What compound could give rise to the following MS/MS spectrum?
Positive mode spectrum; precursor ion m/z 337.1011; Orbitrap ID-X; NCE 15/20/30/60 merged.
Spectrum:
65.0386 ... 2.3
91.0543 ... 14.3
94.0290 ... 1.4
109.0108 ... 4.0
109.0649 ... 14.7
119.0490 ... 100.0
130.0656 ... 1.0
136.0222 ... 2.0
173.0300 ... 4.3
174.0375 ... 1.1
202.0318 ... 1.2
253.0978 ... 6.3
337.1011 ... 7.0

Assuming [M+H]+, subtracting the adduct gives 337.1011 - 1.0073 = 336.0938 Da for the neutral.
46 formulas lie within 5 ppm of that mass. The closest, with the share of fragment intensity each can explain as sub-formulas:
C16H17FN2O3S -1.7 ppm, 100%
C19H16N2O2S +1.7 ppm, 100%
C9H14F2N8O2S +2.9 ppm, 100%
Result: C19H16N2O2S (+1.7 ppm, RDBE 13). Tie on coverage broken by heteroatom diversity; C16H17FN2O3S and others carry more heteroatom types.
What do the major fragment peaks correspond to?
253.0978 C15H13N2O2+, loss of C4H4S
173.0300 C10H7NS+, loss of C9H10NO2
119.0490 C8H7O+, loss of C11H10N2OS
109.0108 C6H5S+, loss of C13H12N2O2
91.0543 C7H7+, loss of C12H10N2O2S
Putative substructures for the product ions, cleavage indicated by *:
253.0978 *C1CC(c2ccco2)=NN1C(=O)c1cccc(C)c1
119.0490 *C(=O)c1cccc(C)c1
109.0108 *CC(*)c1cccs1
91.0543 *c1cccc(C)c1
The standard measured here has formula C19H16N2O2S and structure Cc1cccc(C(=O)N2N=C(c3ccco3)CC2c2cccs2)c1.
